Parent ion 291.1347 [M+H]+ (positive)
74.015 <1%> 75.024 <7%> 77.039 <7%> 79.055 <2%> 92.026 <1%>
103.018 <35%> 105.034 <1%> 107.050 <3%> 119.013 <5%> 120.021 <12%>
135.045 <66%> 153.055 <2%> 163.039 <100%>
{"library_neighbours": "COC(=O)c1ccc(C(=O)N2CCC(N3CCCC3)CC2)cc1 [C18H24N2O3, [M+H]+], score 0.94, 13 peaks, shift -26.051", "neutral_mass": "290.1267", "candidate_formulas": "C15H18N2O4 (+2.6 ppm), C13H23O5P (-3.1 ppm), C11H22F3O3P (+5.4 ppm), C10H19ClN6O2 (+5.6 ppm), C6H17F3N8S (+8.7 ppm); 29 CHNOPSFCl formulas within 10 ppm", "formula": "C15H18N2O4", "fragments": "163.039 C9H7O3+, 135.045 C8H7O2+, 120.021 C7H4O2+, 103.018 C7H3O+, 77.039 C6H5+", "smiles": "CC(=O)N1CCN(C(=O)c2ccc(C(=O)OC)cc2)CC1", "instrument": "Bruker timsTOF Pro 2", "collision_energy": "40 eV", "ccs": "174.0"}
